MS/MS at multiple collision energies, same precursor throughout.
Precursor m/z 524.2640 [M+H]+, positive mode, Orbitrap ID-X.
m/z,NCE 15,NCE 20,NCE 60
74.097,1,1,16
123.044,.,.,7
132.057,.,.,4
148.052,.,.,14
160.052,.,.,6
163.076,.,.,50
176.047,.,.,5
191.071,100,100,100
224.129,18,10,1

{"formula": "C30H37NO7", "smiles": "CCN(CC)C(=O)CC(C)(C(=O)C=Cc1ccc(OC)c(OC)c1)C(=O)C=Cc1ccc(OC)c(OC)c1", "name": "TML-6"}
